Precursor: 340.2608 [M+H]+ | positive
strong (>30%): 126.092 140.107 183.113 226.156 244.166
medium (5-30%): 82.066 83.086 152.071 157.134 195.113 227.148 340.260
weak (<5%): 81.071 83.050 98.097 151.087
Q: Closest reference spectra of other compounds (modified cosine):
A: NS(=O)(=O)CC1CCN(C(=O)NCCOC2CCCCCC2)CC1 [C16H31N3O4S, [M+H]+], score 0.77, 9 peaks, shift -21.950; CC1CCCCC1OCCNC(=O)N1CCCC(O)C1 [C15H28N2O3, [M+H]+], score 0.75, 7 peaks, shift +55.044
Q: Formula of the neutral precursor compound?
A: C18H33N3O3
Q: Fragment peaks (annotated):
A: 244.166 C11H22N3O3+, 226.156 C11H20N3O2+, 183.113 C9H15N2O2+
Q: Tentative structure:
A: CNC(=O)CC1CCN(C(=O)NCCOC2CCCCC2C)CC1
Q: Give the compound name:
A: 4-[(methylcarbamoyl)methyl]-N-{2-[(2-methylcyclohexyl)oxy]ethyl}piperidine-1-carboxamide
Q: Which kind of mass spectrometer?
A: Bruker timsTOF Pro 2
Q: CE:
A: 20/40/60 eV combined
Q: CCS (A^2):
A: 188.2
